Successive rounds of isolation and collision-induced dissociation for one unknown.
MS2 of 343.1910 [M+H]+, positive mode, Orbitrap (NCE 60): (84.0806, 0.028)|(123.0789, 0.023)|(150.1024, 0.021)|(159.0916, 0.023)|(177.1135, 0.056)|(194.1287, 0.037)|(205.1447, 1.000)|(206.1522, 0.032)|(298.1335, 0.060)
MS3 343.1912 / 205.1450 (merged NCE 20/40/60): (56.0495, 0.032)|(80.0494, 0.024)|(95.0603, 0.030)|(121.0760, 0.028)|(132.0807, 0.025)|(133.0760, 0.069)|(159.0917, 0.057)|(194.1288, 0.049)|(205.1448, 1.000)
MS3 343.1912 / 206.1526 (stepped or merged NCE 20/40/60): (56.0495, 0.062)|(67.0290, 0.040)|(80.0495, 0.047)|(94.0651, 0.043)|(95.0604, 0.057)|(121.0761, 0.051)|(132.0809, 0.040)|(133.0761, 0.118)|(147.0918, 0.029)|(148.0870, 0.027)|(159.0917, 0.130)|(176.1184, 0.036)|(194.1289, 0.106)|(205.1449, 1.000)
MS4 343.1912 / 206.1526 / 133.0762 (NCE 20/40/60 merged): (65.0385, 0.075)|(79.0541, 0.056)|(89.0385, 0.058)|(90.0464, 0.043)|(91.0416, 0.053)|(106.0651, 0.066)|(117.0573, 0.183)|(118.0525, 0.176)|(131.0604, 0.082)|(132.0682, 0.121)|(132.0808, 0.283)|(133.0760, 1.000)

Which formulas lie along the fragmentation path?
C14H27N6O2S+, minus C3H10N2O2S gives C11H17N4+
C14H27N6O2S+, minus C3H9N2O2S gives C11H18N4+, minus C3H9N2 gives C8H9N2+
State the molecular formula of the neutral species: C14H26N6O2S. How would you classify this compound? Organic nitrogen compounds > Organonitrogen compounds > Amines. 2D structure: Cc1cc(N2CCCCC2)nc(NCCNS(=O)(=O)N(C)C)n1.
